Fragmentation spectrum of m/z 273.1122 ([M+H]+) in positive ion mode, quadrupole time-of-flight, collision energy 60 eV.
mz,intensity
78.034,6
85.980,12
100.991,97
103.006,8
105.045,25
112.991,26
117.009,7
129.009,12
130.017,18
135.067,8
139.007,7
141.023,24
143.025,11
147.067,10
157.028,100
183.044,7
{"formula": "C11H17ClN4O2", "smiles": "COCC1CN(c2ncnc(N)c2Cl)CC(C)O1"}
